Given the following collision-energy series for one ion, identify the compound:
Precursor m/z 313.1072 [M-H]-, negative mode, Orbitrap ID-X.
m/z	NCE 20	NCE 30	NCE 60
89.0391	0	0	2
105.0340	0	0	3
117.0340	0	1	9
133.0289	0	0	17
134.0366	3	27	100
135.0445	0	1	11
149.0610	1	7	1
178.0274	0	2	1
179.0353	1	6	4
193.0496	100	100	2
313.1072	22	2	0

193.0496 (C10H9O4-) is most intense at low collision energy but is overtaken by 134.0366 (C8H6O2-) at high collision energy.
formula: C18H18O5
class: Phenylpropanoids and polyketides > Cinnamic acids and derivatives
name: p-Hydroxyphenethyl trans-ferulate
smiles: COc1cc(C=CC(=O)OCCc2ccc(O)cc2)ccc1O
main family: Apiaceae
